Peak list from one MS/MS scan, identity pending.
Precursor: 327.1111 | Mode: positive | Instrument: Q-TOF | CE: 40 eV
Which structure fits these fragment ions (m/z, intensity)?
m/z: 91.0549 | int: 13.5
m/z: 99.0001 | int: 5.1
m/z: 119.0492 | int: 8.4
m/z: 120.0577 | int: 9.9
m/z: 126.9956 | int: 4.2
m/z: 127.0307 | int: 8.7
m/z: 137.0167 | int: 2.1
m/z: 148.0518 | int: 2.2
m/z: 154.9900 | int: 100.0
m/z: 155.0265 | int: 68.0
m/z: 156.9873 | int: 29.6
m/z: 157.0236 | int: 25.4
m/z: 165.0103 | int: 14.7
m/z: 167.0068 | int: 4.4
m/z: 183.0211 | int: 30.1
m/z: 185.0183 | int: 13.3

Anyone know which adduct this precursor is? [M+H]+
Determine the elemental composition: C15H19ClN2O4
Can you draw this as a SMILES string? CCOc1cc(Cl)ccc1C(=O)N1CCCC(O)(C(N)=O)C1
